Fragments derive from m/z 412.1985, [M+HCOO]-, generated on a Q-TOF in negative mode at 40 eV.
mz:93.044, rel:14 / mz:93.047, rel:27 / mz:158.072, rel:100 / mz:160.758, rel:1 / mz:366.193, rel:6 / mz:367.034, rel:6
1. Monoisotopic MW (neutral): 367.2008
2. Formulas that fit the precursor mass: C20H25N5O2 (-1.4 ppm), C13H30FN7S2 (+4.0 ppm), C23H29NOS (+9.0 ppm); 33 CHNOPSFCl formulas within 10 ppm
3. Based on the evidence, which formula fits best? C20H25N5O2
4. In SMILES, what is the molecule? C1(NC(=O)c2cnn(-c3ccncc3)c2C)CCN(C(=O)C2CC2)CC1C
